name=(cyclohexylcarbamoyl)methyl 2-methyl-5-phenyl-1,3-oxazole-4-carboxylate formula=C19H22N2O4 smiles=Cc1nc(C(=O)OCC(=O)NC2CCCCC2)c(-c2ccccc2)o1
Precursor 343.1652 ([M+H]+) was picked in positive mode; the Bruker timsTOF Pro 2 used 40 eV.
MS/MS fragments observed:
77.039 : 4 <C6H5+>
103.055 : 10
105.034 : 35
130.066 : 45 <C9H8N+>
158.060 : 38 <C10H8NO+>
186.055 : 100 <C11H8NO2+>
